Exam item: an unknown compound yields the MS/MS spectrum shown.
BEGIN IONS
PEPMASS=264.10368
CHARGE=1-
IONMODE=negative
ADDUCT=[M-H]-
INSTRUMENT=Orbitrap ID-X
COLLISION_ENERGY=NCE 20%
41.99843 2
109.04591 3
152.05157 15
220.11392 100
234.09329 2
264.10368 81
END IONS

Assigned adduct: [M-H]-. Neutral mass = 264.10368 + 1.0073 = 265.1110 Da.
Candidate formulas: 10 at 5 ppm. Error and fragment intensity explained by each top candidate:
C9H17ClFN5O +1.5 ppm, 4%
C14H16FNO3 -1.8 ppm, 100%
C8H17FN5O2P +2.1 ppm, 16%
C7H13F2N7O2 +4.1 ppm, 16%
Given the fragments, C14H16FNO3 is the most plausible formula (-1.8 ppm; RDBE 7).
Formulas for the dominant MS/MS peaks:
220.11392 C13H15FNO-, loss of carbon dioxide (CO2)
152.05157 C8H7FNO-, loss of C6H8O2
109.04591 C7H6F-, loss of C7H9NO3
Bond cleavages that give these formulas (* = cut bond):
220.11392 *C1(C)CCN(C(=O)c2ccc(C)c(F)c2)C1
152.05157 *N(*)C(=O)c1ccc(C)c(F)c1
109.04591 *c1ccc(C)c(F)c1
We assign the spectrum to 1-(3-fluoro-4-methylbenzoyl)-3-methylpyrrolidine-3-carboxylic acid, formula C14H16FNO3, SMILES Cc1ccc(C(=O)N2CCC(C)(C(=O)O)C2)cc1F.
